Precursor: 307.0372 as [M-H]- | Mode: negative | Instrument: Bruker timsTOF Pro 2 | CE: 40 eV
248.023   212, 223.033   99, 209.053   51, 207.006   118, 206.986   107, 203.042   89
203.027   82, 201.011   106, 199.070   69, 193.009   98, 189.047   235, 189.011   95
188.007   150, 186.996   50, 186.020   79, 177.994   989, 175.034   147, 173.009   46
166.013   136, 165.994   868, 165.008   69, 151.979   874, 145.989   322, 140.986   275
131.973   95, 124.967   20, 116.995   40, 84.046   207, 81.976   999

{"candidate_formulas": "C11H11F3N2O3S (+0.7 ppm), C13H12ClF3O3 (+5.7 ppm), C15H9N4O2P (-6.0 ppm), C12H12F3O4P (+6.3 ppm); 85 CHNOPSFCl formulas within 10 ppm", "formula": "C11H11F3N2O3S", "precursor_ion": "C11H10F3N2O3S-", "smiles": "CN(Cc1nc(C(F)(F)F)cs1)C(=O)C1CC1C(=O)O"}
